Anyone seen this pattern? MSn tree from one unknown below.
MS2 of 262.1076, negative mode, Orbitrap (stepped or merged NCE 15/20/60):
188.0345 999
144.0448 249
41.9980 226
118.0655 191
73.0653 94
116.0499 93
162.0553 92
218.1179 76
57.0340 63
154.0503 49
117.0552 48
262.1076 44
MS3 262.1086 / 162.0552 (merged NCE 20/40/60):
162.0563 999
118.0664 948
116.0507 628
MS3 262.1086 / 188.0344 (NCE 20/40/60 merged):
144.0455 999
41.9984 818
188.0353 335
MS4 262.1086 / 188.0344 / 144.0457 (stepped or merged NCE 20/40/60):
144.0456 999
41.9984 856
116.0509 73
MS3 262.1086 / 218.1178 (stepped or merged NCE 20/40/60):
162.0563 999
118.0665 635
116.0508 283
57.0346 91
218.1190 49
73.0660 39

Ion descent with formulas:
C14H16NO4-, minus C5H8O2 gives C9H8NO2-
C14H16NO4-, minus C4H10O gives C10H6NO3-, minus CO2 gives C9H6NO-
C14H16NO4-, minus CO2 gives C13H16NO2-
Question: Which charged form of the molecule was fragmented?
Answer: [M-H]-
Question: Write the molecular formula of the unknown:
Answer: C14H17NO4
Question: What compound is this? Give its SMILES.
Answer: CC(C)(C)OC(=O)N1CCc2cccc(C(=O)O)c21
